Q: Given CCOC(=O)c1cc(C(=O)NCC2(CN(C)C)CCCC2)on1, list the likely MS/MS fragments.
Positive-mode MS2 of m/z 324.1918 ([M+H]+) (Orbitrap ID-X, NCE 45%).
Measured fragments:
95.0855: 100; 67.0542: 19; 46.0652: 16; 168.0294: 12; 58.0651: 11; 68.0131: 11; 185.0559: 8; 157.0245: 7; 113.0346: 4; 93.0699: 4; 197.0558: 4; 96.0444: 4; 140.1435: 3; 55.0543: 3
